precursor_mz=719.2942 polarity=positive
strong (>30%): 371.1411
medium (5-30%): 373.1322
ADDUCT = [2M+Na]+
FORMULA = C18H24N2O3S
INSTRUMENT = Bruker timsTOF Pro 2
COLLISION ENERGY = 40 eV
CCS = 262.2
